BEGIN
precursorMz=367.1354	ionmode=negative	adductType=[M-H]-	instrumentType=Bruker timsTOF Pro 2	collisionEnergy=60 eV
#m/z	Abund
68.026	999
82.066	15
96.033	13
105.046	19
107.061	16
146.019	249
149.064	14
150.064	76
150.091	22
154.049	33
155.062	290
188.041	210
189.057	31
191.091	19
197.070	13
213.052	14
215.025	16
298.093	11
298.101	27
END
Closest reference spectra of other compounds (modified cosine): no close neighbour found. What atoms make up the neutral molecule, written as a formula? C18H20N6OS. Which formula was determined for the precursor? C18H19N6OS-. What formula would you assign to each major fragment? 188.041 C10H8N2S-, 68.026 C2H2N3-. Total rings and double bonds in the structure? 12. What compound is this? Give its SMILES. Cc1ccccc1-c1cnc(NC(=O)N2CCCC(n3ccnn3)C2)s1.
